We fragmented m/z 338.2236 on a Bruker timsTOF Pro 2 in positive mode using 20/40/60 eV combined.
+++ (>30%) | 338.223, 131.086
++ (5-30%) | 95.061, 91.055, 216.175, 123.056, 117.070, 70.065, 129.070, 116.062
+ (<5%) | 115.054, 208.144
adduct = [M+H]+
neutral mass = 337.2154
precursor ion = C21H28N3O+
fragments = 131.086 C10H11+; 95.061 C5H7N2+; 91.055 C7H7+
diagnostic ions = 91.055 = benzyl/tropylium, 70.065 = pyrrolinium (proline/pyrrolidine immonium)
formula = C21H27N3O
rdbe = 10
groups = amide, benzene ring, pyrrolidine, pyrazole
smiles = Cn1cc(CC(=O)N2CCCC2CC2CCCc3ccccc32)cn1
